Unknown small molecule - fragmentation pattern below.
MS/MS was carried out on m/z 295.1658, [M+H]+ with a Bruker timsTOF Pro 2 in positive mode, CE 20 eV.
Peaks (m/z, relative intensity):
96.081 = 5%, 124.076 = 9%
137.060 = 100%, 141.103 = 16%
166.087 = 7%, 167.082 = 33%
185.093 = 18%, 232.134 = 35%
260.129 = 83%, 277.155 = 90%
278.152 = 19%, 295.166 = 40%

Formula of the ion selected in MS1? C15H23N2O4+
NEUTRAL_LOSSES: H2O (water) to 277.155
Determine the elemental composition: C15H22N2O4
What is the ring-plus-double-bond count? 6
Suggested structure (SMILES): CC(C)c1ccoc1C(=O)N1CCCC(O)(CC(N)=O)C1
